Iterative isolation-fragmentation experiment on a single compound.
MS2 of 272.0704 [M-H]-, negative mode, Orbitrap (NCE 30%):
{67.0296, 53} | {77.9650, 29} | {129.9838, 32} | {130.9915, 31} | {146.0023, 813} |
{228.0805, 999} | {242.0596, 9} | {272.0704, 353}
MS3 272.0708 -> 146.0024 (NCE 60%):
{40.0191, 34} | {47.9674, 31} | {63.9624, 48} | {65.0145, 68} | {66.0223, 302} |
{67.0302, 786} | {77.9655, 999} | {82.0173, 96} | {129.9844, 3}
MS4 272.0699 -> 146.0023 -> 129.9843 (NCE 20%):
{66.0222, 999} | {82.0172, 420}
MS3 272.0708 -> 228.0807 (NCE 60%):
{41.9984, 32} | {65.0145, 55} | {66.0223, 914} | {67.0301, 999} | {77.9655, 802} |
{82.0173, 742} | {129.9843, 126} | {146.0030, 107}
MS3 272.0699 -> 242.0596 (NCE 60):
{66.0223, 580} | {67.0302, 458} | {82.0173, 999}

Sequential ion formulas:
C10H14N3O4S- -(C7H10O2)-> C3H4N3O2S- -(H2N)-> C3H2N2O2S-
C10H14N3O4S- -(CO2)-> C9H14N3O2S-
C10H14N3O4S- -(CH2O)-> C9H12N3O3S-
- Based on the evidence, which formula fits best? C10H15N3O4S
- Proposed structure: CCC1(C(=O)O)CCN(S(=O)(=O)c2cnc[nH]2)C1
